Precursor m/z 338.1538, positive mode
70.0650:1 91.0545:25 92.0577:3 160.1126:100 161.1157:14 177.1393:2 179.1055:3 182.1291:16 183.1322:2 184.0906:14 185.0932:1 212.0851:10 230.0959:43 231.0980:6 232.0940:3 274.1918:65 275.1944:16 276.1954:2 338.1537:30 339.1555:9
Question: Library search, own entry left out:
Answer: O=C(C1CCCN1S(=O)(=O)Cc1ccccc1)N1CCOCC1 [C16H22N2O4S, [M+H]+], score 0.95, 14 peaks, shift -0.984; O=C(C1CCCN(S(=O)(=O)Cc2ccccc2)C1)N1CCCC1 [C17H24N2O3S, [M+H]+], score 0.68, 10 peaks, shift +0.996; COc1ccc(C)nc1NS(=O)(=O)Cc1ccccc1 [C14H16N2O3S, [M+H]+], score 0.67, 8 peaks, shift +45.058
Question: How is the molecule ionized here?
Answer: [M+H]+
Question: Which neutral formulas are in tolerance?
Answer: C16H23N3O3S (+1.5 ppm), C9H23F3N5O3P (-7.5 ppm), C13H27N3O3S2 (-8.5 ppm), C12H25ClN5O2P (+9.1 ppm); 48 CHNOPSFCl formulas within 10 ppm
Question: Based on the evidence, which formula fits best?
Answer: C16H23N3O3S
Question: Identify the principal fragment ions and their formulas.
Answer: 230.0959 C9H16N3O2S+; 212.0851 C9H14N3OS+; 182.1291 C9H16N3O+; 91.0545 C7H7+
Question: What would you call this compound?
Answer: 1-(1-phenylmethanesulfonylpyrrolidine-2-carbonyl)piperazine
Question: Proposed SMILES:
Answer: c1ccc(CS(=O)(=O)N2CCCC2C(=O)N2CCNCC2)cc1
Question: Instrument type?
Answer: Bruker timsTOF Pro 2
Question: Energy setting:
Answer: 20 eV
Question: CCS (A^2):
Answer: 173.1
